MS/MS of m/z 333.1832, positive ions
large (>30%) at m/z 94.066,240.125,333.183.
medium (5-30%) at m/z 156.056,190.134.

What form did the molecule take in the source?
[M+H]+
Chemical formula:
C19H20N6
Formula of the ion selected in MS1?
C19H21N6+
Assign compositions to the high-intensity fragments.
240.125 C13H14N5+; 190.134 C11H16N3+; 156.056 C9H6N3+; 94.066 C6H8N+
Annotated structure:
c1cncc(CN2CCN(Cc3cnc4ccc(C#N)cn34)CC2)c1
Identify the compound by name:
3-({4-[(pyridin-3-yl)methyl]piperazin-1-yl}methyl)imidazo[1,2-a]pyridine-6-carbonitrile
MS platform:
Bruker timsTOF Pro 2
Which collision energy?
20 eV
